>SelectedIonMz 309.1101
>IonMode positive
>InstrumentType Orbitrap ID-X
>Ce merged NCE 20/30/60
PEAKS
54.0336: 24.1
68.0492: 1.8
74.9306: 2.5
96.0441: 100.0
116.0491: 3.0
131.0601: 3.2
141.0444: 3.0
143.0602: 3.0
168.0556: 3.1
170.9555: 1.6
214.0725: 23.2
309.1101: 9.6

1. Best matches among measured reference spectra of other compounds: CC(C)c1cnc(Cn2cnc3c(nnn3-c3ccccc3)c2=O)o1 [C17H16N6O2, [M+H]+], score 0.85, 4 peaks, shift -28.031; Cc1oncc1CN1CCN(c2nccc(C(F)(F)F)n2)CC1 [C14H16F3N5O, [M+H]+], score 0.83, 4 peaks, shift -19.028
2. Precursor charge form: [M+H]+
3. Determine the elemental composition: C15H12N6O2
4. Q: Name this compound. 6-[(5-methyl-1,3-oxazol-2-yl)methyl]-3-phenyl-3H,6H,7H-[1,2,3]triazolo[4,5-d]pyrimidin-7-one
5. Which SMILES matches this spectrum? Cc1cnc(Cn2cnc3c(nnn3-c3ccccc3)c2=O)o1
